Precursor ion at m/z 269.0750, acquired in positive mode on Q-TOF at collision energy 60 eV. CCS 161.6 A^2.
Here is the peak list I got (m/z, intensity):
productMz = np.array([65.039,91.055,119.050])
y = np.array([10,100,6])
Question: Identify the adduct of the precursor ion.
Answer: [M+H]+
Question: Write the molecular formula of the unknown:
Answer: C15H12N2OS
Question: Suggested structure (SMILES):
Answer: O=C(Nc1nc2ccccc2s1)c1cccc(C)c1
